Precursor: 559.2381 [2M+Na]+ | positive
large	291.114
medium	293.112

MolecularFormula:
C13H20N2O2S
Which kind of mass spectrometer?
Bruker timsTOF Pro 2
Energy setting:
40 eV
CCS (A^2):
233.5
